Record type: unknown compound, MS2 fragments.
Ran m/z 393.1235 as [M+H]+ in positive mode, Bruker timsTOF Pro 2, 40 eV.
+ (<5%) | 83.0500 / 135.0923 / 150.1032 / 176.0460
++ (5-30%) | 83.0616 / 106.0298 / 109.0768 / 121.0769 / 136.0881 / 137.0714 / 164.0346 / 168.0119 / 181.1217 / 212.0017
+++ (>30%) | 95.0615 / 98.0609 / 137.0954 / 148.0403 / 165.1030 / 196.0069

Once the [M+H]+ adduct is accounted for, M = 393.1235 - 1.0073 = 392.1162 Da.
Accurate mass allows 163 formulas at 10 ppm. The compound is C17H20N4O5S (+2.0 ppm, 10 rings plus double bonds).
Formulas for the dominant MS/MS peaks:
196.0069 C8H6NO3S+, loss of C9H15N3O2
165.1030 C9H13N2O+, loss of C8H8N2O4S
148.0403 C8H6NO2+, loss of C9H15N3O3S
98.0609 C5H8NO+, loss of C12H13N3O4S
95.0615 C5H7N2+, loss of C12H14N2O5S
This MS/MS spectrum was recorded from Cn1cc(C2OCCCC2NS(=O)(=O)c2ccc3c(c2)NC(=O)CO3)cn1, which has the formula C17H20N4O5S.
